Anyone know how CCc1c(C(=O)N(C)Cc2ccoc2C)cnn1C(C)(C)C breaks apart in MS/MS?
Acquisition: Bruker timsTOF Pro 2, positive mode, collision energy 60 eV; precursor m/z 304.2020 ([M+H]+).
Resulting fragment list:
tall (above 30% of base peak): 95.0513 123.0557 [C6H7N2O+]
medium (5-30%): 108.0325
short (below 5%): 82.0290 97.0766 [C5H9N2+]
Collision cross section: 173.9
